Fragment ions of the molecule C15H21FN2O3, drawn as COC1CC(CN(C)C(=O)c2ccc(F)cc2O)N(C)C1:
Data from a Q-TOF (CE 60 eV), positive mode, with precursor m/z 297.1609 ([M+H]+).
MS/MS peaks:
mz,intensity,formula
80.0499,20,C5H6N+
81.0573,20,C5H7N+
83.0295,41,C5H4F+
94.0657,28,
96.0812,56,C6H10N+
111.0248,25,C6H4FO+
128.1076,64,C7H14NO+
139.0200,100,C7H4FO2+
